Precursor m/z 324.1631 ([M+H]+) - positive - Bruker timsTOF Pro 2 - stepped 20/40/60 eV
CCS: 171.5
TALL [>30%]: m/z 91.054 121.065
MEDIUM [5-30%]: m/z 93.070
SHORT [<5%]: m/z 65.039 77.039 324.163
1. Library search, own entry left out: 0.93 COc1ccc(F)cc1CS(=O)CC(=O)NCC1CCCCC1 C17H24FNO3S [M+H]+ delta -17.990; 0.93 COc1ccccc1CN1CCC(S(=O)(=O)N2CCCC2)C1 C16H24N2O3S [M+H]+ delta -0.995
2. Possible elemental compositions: C15H19F2N5O (+0.2 ppm), C17H25NO3S (+1.0 ppm), C15H27F2NS2 (+1.6 ppm), C17H22FNO4 (+7.9 ppm), C15H24F3NOS (+8.5 ppm); 27 CHNOPSFCl formulas within 10 ppm
3. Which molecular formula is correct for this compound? C17H25NO3S
4. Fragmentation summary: 121.065 C8H9O+; 93.070 C7H9+; 91.054 C7H7+; 65.039 C5H5+
5. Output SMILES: COc1ccccc1CN(CC1CCCO1)C(=O)C(C)SC
6. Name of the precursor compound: N-[(2-methoxyphenyl)methyl]-2-(methylsulfanyl)-N-[(oxolan-2-yl)methyl]propanamide
